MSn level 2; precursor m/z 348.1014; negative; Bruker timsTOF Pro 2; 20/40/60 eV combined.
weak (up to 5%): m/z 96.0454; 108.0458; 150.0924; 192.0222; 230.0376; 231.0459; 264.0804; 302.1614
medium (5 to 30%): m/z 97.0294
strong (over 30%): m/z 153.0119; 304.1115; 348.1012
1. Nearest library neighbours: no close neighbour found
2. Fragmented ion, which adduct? [M-H]-
3. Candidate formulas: C17H20FN3S2 (+1.2 ppm), C18H20ClNO4 (+1.7 ppm), C14H13F2N7O2 (-3.4 ppm), C13H16N7O3P (+9.9 ppm), C10H21ClFN3O7 (+9.9 ppm); 87 CHNOPSFCl formulas within 10 ppm
4. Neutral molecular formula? C18H20ClNO4
5. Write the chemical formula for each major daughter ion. 304.1115 C17H19ClNO2-, 153.0119 C8H6ClO-, 150.0924 C9H12NO-, 97.0294 C5H5O2-
6. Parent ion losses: CO2 (carbon dioxide) to 304.1115
7. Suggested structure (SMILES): CC1(C)COC(c2cccc(Cl)c2)CN1Cc1ccc(C(=O)O)o1
